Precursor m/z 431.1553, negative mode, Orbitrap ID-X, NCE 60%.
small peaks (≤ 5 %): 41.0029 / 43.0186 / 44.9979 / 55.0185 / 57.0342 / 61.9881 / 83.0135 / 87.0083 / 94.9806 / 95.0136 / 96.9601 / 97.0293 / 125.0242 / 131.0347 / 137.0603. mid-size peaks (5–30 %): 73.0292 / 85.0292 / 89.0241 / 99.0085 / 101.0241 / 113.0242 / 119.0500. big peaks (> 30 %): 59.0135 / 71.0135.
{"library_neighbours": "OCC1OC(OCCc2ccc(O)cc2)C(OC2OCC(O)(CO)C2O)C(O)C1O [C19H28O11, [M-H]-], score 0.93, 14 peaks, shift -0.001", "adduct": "[M-H]-", "candidate_formulas": "C17H29F4N2O2PS (+0.5 ppm), C19H28O11 (-1.4 ppm), C21H31ClFO4P (-1.6 ppm), C15H28Cl2F2N6O2 (+1.6 ppm); 98 CHNOPSFCl formulas within 5 ppm", "formula": "C19H28O11", "precursor_ion": "C19H27O11-", "diagnostic_ions": "113.0242 = hexuronic-acid or hexose ring fragment, 59.0135 = acetate or sugar cross-ring ion", "smiles": "OCC1(O)COC(OCC2OC(OCCc3ccc(O)cc3)C(O)C(O)C2O)C1O", "name": "Osmanthuside H"}
